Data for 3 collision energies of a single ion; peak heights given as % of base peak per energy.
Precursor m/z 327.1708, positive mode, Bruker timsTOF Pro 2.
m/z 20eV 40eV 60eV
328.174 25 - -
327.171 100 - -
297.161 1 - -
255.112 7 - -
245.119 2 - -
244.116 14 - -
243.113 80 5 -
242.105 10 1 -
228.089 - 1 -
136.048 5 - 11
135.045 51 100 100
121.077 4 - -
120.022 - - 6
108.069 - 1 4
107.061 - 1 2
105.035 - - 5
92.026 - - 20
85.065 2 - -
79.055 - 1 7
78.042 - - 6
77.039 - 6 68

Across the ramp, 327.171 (C19H23N2O3+) is the base peak at the low end and 135.045 (C8H7O2+) at the high end.
Adduct: [M+H]+
Fragments: 243.113 C14H15N2O2+; 135.045 C8H7O2+; 92.026 C6H4O+; 77.039 C6H5+
Formula: C19H22N2O3
Smiles: COc1ccccc1C(=O)Nc1ccc(NC2CCOCC2)cc1
Name: 2-methoxy-N-{4-[(oxan-4-yl)amino]phenyl}benzamide
